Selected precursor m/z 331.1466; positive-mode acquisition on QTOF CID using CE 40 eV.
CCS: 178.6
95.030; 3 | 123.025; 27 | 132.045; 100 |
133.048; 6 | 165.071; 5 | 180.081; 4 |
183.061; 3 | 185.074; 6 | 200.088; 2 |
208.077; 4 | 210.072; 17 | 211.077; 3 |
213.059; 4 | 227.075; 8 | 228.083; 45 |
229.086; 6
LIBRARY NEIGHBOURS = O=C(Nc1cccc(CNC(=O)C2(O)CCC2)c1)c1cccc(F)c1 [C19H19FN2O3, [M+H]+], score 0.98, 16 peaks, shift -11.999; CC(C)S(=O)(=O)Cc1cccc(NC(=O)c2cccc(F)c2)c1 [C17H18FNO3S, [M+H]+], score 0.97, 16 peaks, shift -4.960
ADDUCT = [M+H]+
FORMULA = C18H19FN2O3
RDBE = 10
SMILES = CC(C)(O)C(=O)NCc1cccc(NC(=O)c2cccc(F)c2)c1
